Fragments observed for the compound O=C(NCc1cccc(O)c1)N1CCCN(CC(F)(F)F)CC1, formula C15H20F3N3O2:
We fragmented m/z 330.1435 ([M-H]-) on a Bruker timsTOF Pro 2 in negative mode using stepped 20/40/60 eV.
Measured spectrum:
big peaks: 310.137 [C15H18F2N3O2-], 330.144 [C15H19F3N3O2-] | mid-size peaks: 148.041 [C8H6NO2-], 191.083 [C10H11N2O2-] | small peaks: 120.045 [C7H6NO-], 290.131 [C15H17FN3O2-]
CCS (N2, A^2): 169.8
